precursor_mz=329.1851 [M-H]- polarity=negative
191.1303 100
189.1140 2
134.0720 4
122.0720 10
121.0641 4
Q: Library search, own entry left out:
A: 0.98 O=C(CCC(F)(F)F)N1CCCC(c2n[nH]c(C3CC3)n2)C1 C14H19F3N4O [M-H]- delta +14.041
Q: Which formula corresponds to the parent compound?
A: C15H22N8O
Q: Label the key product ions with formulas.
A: 191.1303 C10H15N4-, 134.0720 C7H8N3-, 122.0720 C6H8N3-
Q: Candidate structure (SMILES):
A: Cn1cnc(CNC(=O)N2CCCC(c3n[nH]c(C4CC4)n3)C2)n1
Q: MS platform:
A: Bruker timsTOF Pro 2
Q: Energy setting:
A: stepped 20/40/60 eV
Q: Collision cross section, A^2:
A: 176.4
